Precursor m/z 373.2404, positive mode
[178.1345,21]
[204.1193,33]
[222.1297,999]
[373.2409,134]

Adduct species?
[M+H]+
Possible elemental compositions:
C13H31ClF2N8 (+0.8 ppm), C20H36O4S (-0.8 ppm), C21H29FN4O (+1.6 ppm), C16H32N6O2S (+6.4 ppm); 36 CHNOPSFCl formulas within 10 ppm
Which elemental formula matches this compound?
C21H29FN4O
What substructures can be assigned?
alcohol, aniline nitrogen, benzene ring, piperidine, pyrimidine, aryl fluoride
Give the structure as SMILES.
Fc1ccc(N2CCC(O)CC2)c(C(C)Nc2nccc(C(C)(C)C)n2)c1
Which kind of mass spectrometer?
Bruker timsTOF Pro 2
CE:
20 eV
Collision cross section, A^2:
191.1
